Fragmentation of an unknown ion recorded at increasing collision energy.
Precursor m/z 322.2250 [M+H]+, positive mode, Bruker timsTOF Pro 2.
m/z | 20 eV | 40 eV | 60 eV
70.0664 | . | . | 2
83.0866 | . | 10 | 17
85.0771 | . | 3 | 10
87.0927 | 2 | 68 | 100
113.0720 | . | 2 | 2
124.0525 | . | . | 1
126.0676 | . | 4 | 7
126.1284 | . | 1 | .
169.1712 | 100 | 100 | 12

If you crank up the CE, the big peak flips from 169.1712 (C10H21N2+) to 87.0927 (C4H11N2+).
Fragment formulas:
169.1712 C10H21N2+; 87.0927 C4H11N2+; 85.0771 C4H9N2+; 83.0866 C6H11+
Proposed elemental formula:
C16H27N5O2
Enter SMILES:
COc1nn(C)cc1NC(=O)N1CCN(C2CCCCC2)CC1
